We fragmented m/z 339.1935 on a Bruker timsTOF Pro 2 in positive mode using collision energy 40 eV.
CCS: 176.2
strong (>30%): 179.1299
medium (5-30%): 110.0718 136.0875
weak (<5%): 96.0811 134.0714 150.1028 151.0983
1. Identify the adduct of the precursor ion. [M+H]+
2. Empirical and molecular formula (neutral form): C18H22N6O
3. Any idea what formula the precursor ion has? C18H23N6O+
4. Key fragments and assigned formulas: 179.1299 C9H15N4+; 136.0875 C7H10N3+; 110.0718 C5H8N3+; 96.0811 C6H10N+
5. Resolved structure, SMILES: Cc1nc(C2CCCN(CCc3nc(-c4ccccc4)no3)C2)n[nH]1
6. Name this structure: 3-(5-methyl-1H-1,2,4-triazol-3-yl)-1-[2-(3-phenyl-1,2,4-oxadiazol-5-yl)ethyl]piperidine
